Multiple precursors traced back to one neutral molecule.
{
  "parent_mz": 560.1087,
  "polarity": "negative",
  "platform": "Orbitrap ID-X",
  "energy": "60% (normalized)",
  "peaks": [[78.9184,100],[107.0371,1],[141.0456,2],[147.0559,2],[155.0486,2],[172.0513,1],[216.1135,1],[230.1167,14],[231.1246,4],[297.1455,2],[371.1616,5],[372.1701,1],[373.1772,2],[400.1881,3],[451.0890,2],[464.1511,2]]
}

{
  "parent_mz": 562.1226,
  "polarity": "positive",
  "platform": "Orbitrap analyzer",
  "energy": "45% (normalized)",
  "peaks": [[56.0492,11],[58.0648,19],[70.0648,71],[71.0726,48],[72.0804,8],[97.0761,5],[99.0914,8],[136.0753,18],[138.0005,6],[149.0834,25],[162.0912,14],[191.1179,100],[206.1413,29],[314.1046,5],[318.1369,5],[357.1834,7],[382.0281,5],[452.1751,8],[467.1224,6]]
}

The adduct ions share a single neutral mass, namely 561.1160 from 560.1087 as [M-H]-, 561.1153 from 562.1226 as [M+H]+.
1. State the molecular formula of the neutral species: C23H28BrN7O3S
2. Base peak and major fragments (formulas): from the [M-H]- precursor, 78.9184 Br-
3. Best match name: ALK inhibitor 1
4. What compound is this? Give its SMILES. COc1cc(N2CCN(C)CC2)ccc1Nc1ncc(Br)c(Nc2ccccc2S(=O)(=O)NC)n1
